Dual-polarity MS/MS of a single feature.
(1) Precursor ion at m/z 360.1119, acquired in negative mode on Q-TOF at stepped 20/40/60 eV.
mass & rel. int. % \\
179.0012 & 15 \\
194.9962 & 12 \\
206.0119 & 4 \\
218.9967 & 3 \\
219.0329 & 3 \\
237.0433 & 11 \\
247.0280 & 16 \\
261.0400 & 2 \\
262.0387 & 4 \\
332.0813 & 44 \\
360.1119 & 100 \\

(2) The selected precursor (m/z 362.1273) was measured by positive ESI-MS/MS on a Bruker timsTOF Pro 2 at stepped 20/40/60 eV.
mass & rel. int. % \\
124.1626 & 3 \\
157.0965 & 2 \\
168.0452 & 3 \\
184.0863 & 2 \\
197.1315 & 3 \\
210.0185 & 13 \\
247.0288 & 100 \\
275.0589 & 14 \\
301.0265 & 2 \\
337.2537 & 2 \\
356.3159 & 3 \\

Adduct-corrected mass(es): 361.1192 from 360.1119 as [M-H]-, 361.1200 from 362.1273 as [M+H]+.
{"formula": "C18H20ClN3O3", "fragments": "from the [M+H]+ precursor, 275.0589 C14H12ClN2O2+", "smiles": "CC(C)NC(=O)c1ccc(Cl)cc1NC(=O)c1coc(C2CCC2)n1", "name": "N-{5-chloro-2-[(propan-2-yl)carbamoyl]phenyl}-2-cyclobutyl-1,3-oxazole-4-carboxamide"}
